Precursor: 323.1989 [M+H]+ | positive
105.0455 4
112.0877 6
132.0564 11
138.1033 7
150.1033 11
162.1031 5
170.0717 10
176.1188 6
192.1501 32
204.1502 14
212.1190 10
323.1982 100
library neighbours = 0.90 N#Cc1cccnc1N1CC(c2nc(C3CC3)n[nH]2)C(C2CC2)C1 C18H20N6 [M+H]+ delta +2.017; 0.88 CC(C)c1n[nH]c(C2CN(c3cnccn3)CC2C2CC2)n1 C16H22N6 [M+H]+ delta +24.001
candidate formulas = C18H22N6 (+3.2 ppm), C10H23F5N6 (+3.7 ppm), C14H27FN2O5 (+3.8 ppm), C10H26N8O2S (+5.2 ppm); 24 CHNOPSFCl formulas within 10 ppm
formula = C18H22N6
fragments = 204.1502 C12H18N3+, 192.1501 C11H18N3+, 170.0717 C10H8N3+, 150.1033 C8H12N3+, 132.0564 C7H6N3+
smiles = CC(C)c1n[nH]c(C2CN(c3ncccc3C#N)CC2C2CC2)n1
instrument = Bruker timsTOF Pro 2
collision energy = 20/40/60 eV combined
